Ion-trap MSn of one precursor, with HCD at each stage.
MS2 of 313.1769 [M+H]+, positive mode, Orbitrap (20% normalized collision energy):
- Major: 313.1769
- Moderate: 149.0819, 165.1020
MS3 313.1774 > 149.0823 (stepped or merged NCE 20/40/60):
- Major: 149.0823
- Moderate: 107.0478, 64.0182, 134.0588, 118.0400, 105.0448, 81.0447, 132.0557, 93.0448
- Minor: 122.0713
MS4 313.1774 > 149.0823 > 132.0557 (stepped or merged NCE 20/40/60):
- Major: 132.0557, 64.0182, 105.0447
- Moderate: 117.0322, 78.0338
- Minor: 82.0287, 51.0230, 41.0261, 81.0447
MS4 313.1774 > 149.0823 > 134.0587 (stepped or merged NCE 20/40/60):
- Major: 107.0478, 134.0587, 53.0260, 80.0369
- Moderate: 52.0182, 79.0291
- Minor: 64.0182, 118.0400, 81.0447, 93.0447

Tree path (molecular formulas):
C16H21N6O+ -(C9H12N2O)-> C7H9N4+ -(H3N)-> C7H6N3+
C16H21N6O+ -(C9H12N2O)-> C7H9N4+ -(CH3)-> C6H6N4+
{"formula": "C16H20N6O", "smiles": "CC1CCN(C(=O)CC#N)CC1N(C)c1ncnc2[nH]ccc12", "name": "Tofacitinib"}
